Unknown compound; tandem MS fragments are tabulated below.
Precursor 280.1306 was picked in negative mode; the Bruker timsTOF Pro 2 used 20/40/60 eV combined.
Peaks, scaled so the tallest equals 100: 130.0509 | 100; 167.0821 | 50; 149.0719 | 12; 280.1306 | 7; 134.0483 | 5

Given [M-H]-, one obtains M = 280.1306 + 1.0073 = 281.1379 Da.
Candidates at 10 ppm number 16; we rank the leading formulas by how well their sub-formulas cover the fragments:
C13H19N3O4 +1.1 ppm, 100%
C8H20ClN7O2 +4.2 ppm, 93%
C11H24NO5P -4.7 ppm, 70%
C12H24ClNO4 -5.4 ppm, 67%
C10H20FN3O5 -2.9 ppm, 60%
C13H19N3O4 is favoured by the fragmentation data (+1.1 ppm; RDBE 6).
Fragment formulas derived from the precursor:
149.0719 C8H9N2O-, loss of C5H9NO3
134.0483 C7H6N2O-, loss of C6H12NO3
130.0509 C5H8NO3-, loss of C8H10N2O
Give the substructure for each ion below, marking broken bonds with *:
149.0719 *C(=O)Cc1c(C)nn(C)c1C
130.0509 *N1CCOCC1C(=O)O
ID: Cc1nn(C)c(C)c1CC(=O)N1CCOCC1C(=O)O  FORMULA: C13H19N3O4
WARNING: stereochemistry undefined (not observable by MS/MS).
